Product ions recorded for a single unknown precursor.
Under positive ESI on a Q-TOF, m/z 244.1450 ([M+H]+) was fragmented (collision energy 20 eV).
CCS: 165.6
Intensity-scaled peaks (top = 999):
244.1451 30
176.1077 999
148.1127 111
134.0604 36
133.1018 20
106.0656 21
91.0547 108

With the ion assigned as [M+H]+, the free molecule has mass 244.1450 - 1.0073 = 243.1377.
Even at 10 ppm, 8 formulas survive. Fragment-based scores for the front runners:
C6H19ClFN7 +1.1 ppm, 20%
C14H17N3O +2.3 ppm, 100%
C11H18FN3O2 -2.4 ppm, 20%
C12H22NO2P -4.5 ppm, 20%
C7H14FN9 +8.7 ppm, 20%
Unlike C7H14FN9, C14H17N3O can explain m/z 176.1077, namely as C11H14NO+.
The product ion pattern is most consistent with C14H17N3O (mass error +2.3 ppm, RDBE 8).
Formulas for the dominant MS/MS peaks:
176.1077 C11H14NO+, loss of C3H4N2
148.1127 C10H14N+, loss of C4H4N2O
134.0604 C8H8NO+, loss of C6H10N2
91.0547 C7H7+, loss of C7H11N3O; benzyl/tropylium
Interpreted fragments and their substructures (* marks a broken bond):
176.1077 *Cc1ccc(C(=O)NC(C)C)cc1
134.0604 *Cc1ccc(C(=O)N*)cc1
91.0547 *Cc1ccc(*)cc1
Candidate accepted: CC(C)NC(=O)c1ccc(Cn2cccn2)cc1, C14H17N3O.
